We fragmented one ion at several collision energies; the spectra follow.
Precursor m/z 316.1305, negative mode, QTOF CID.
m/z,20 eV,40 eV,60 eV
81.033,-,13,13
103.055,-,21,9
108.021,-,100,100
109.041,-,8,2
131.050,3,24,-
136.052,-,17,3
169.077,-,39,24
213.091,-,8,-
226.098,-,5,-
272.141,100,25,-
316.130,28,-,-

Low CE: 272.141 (C15H18N3O2-) most intense. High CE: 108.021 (C4H2N3O-) most intense.
{"adduct": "[M-H]-", "formula": "C16H19N3O4", "smiles": "COCCn1cc(NC(=O)CCc2ccccc2C(=O)O)cn1"}
